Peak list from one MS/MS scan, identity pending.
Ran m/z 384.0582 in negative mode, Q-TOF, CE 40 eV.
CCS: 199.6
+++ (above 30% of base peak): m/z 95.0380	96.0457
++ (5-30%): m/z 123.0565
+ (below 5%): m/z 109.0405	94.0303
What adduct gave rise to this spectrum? [M-H]-. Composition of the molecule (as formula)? C19H16ClN3O2S. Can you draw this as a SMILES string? Cc1ccc(=O)n(CC(=O)Nc2ccc(Sc3ccccc3Cl)cc2)n1.
